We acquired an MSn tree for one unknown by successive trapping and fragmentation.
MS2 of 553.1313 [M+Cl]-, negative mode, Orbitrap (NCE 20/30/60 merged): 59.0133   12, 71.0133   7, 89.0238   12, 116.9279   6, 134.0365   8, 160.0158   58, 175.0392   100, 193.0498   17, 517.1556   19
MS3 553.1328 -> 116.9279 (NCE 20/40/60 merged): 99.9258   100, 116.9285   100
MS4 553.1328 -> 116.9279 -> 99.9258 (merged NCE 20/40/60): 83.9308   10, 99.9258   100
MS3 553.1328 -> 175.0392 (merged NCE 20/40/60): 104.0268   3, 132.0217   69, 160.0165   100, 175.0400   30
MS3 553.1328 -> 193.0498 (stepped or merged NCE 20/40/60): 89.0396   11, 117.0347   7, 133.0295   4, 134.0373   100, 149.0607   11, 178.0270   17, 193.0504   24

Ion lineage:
C22H30ClO14- -(C12H23ClO11)-> C10H7O3-
C22H30ClO14- -(C12H21ClO10)-> C10H9O4-
- Candidate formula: C22H30O14
- Classification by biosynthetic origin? Shikimates and Phenylpropanoids / Phenylpropanoids (C6-C3)
- Which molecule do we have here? Sibiricose A5
- Enter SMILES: OCC1(OC2OC(CO)C(O)C(O)C2O)OC(CO)C(O)C1OC(=O)C=Cc1ccc(O)c(OC)c1
